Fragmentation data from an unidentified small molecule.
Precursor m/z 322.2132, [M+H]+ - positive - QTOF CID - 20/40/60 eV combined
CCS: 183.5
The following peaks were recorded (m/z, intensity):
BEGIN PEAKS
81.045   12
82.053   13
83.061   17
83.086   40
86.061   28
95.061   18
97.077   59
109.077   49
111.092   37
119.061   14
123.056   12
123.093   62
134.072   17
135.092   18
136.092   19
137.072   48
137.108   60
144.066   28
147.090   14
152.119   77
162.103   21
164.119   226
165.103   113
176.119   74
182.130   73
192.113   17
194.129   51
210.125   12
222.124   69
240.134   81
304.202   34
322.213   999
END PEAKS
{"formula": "C17H27N3O3", "groups": "amide, imidazole", "smiles": "C1CCC(OCC(=O)NC2CCOC2c2nccn2CC)CC1"}
